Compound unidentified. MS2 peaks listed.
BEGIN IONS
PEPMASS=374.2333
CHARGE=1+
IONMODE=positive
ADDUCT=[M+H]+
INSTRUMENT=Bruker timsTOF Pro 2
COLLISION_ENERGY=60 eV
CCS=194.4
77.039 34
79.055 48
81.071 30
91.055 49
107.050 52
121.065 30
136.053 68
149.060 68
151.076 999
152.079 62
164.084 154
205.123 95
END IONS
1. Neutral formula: C22H31NO4
2. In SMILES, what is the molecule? COc1ccc(C2(C(=O)NC3CCOC4(CCC4)C3)CCCC2)cc1OC
